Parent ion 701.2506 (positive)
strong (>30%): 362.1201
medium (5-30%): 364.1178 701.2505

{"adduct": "[2M+Na]+", "formula": "C17H22FNO3S", "instrument": "Bruker timsTOF Pro 2", "collision_energy": "20 eV", "ccs": "267.1"}
